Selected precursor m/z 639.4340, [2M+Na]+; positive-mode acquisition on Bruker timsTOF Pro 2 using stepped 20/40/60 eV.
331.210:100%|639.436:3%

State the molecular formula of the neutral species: C16H28N4O2
Major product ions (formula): 331.210 C16H28N4NaO2+
Unsaturation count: 5
